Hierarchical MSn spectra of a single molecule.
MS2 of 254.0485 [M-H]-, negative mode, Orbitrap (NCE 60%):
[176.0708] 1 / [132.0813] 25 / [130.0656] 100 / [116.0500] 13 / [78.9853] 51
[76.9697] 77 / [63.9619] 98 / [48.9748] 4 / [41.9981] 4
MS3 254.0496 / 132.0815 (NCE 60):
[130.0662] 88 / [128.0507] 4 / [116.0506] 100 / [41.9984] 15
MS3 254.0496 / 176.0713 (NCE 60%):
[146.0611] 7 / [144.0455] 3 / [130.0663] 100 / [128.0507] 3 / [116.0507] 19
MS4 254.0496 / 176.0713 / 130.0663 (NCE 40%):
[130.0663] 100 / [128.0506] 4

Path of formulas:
C11H12NO4S-, minus C2H2O4S gives C9H10N-
C11H12NO4S-, minus CH2O2S gives C10H10NO2-, minus CH2O2 gives C9H8N-
Q: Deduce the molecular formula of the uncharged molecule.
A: C11H13NO4S
Q: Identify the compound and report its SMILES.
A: CS(=O)(=O)N1CC(CC(=O)O)c2ccccc21
